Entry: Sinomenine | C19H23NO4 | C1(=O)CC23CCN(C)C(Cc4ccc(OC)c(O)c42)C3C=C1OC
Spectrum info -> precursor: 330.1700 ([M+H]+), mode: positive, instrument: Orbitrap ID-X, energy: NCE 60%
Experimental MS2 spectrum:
Mass	44.049	58.065	137.060	153.070	181.065	195.081	207.044	211.076
Rel. Int.	999	761	168	332	781	266	542	190
ion	C2H6N+	C3H8N+	C8H9O2+	C12H9+	C13H9O+	C14H11O+	C14H7O2+	C14H11O2+
